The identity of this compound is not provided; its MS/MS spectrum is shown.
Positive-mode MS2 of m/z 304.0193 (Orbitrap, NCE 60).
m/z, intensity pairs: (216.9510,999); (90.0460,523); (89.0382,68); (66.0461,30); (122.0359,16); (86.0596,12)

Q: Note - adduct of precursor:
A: [M+H]+
Q: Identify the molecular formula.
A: C11H14INO
Q: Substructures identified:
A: tertiary amine, benzene ring, morpholine
Q: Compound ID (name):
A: 4-(4-Iodobenzyl)morpholine
Q: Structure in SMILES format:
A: c1(CN2CCOCC2)ccc(I)cc1
